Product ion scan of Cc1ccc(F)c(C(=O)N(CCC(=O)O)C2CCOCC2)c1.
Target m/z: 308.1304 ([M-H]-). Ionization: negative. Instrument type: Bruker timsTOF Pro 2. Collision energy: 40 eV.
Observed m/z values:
# intense (>30%)
89.0408	109.0464
CCS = 174.9
